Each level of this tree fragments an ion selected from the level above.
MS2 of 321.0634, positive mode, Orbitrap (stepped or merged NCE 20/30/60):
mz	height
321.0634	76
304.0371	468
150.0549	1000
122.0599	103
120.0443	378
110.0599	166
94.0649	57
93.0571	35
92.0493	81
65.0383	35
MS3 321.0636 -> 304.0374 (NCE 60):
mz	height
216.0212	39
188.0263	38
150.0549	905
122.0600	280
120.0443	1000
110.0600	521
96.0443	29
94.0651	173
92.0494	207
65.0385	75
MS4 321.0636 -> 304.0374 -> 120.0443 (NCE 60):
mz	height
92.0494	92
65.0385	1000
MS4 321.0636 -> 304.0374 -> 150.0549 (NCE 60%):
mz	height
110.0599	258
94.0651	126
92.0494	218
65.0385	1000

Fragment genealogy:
C15H14ClN2O4+ -(H3N)-> C15H11ClNO4+ -(C8H5ClO3)-> C7H6NO+
C15H14ClN2O4+ -(H3N)-> C15H11ClNO4+ -(C7H3ClO2)-> C8H8NO2+
adduct: [M+H]+
formula: C15H13ClN2O4
smiles: COC(=O)c1cccnc1COc1ccc(Cl)cc1C(N)=O
